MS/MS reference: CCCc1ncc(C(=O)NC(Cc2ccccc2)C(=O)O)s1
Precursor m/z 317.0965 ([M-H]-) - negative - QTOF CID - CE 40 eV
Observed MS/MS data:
pic 84.9991 intensité 0.07 C3H3NS-
pic 91.0558 intensité 0.81 C7H7-
pic 103.0556 intensité 0.11 C8H7-
pic 111.9857 intensité 0.21 C4H2NOS-
pic 112.9944 intensité 0.70 C4H3NOS-
pic 116.0494 intensité 0.02 C8H6N-
pic 117.0354 intensité 0.03
pic 119.0497 intensité 0.05 C8H7O-
pic 126.0383 intensité 1.00 C6H8NS-
pic 146.0609 intensité 0.31 C9H8NO-
pic 182.0470 intensité 0.02
pic 182.0503 intensité 0.03 C8H10N2OS-
Ion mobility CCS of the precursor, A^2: 180.4
